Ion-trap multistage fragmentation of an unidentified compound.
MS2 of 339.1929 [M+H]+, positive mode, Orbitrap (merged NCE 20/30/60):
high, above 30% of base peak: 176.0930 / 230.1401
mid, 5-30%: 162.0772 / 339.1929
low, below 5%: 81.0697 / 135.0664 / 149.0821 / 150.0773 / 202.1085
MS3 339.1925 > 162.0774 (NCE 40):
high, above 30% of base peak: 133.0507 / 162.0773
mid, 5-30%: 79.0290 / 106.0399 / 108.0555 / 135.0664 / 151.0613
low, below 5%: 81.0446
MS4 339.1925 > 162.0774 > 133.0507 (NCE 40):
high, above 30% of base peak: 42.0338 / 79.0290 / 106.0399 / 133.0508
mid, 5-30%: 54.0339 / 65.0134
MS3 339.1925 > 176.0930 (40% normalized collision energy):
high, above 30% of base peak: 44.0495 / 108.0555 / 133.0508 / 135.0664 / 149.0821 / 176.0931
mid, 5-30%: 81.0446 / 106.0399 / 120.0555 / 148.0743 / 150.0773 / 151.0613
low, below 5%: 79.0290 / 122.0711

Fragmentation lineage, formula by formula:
C18H23N6O+ -(C11H15NO)-> C7H8N5+ -(CH3N)-> C6H5N4+
C18H23N6O+ -(C10H13NO)-> C8H10N5+
Q: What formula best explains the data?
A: C18H22N6O
Q: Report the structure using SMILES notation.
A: Cc1cccc(OCC2CCCN(c3ncnc4c3ncn4C)C2)n1
